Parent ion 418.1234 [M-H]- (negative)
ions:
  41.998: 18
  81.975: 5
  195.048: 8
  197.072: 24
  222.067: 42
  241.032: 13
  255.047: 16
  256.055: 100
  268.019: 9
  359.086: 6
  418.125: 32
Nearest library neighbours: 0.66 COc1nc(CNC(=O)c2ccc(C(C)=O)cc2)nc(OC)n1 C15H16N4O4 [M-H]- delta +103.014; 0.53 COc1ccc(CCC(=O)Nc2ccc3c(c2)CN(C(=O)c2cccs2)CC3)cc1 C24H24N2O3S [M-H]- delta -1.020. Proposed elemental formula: C23H21N3O3S. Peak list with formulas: 359.086 C21H15N2O2S-; 268.019 C13H6N3O2S-; 256.055 C13H10N3OS-; 222.067 C13H8N3O-; 41.998 CNO-. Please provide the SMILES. COc1cccc(CCC(=O)Nc2ccc3c(c2)Sc2ncccc2C(=O)N3C)c1. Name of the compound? 3-(3-methoxyphenyl)-N-(6-methyl-5-oxo-5,6-dihydropyrido[2,3-b][1,5]benzothiazepin-9-yl)propanamide. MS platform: Orbitrap ID-X. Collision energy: 45% (normalized).
